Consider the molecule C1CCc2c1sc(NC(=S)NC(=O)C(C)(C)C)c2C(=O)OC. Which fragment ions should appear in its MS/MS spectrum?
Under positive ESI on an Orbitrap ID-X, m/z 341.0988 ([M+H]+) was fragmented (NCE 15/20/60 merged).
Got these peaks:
57.070 → 100 (C4H9+); 102.091 → 12 (C5H12NO+); 104.049 → 3; 138.037 → 4 (C7H8NS+); 144.048 → 2 (C6H10NOS+); 166.032 → 45 (C8H8NOS+); 191.027 → 2; 198.058 → 27 (C9H12NO2S+); 207.988 → 18 (C9H6NOS2+); 225.015 → 11 (C9H9N2OS2+); 240.015 → 5 (C10H10NO2S2+); 250.089 → 3; 257.041 → 3 (C10H13N2O2S2+); 309.072 → 93 (C14H17N2O2S2+); 341.098 → 20 (C15H21N2O3S2+)
